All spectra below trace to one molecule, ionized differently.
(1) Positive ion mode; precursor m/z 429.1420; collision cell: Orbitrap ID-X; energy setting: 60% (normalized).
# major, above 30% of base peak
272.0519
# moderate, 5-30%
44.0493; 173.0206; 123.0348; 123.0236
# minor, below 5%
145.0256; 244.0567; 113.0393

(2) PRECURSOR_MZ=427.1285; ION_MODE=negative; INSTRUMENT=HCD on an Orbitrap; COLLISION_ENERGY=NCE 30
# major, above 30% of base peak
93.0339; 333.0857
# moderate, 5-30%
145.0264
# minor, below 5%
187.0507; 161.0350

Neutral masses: 428.1347 from 429.1420 as [M+H]+; 428.1358 from 427.1285 as [M-H]-.
1. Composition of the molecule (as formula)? C23H19F3N2O3
2. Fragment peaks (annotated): from the [M-H]- precursor, 333.0857 C17H12F3N2O2-; 145.0264 C7H4F3-; 93.0339 C6H5O-
3. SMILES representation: c1ccc(C(=O)NCCOc2ccccc2)c(NC(=O)c2ccccc2C(F)(F)F)c1
